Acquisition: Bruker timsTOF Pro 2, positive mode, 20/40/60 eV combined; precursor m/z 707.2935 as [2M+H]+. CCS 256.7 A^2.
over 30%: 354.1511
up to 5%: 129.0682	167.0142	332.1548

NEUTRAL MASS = 353.1427
FORMULA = C21H20FNO3
SMILES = c1ccccc1C1CN(C(=O)c2ccc(C(=O)O)cc2F)C2CCCC12
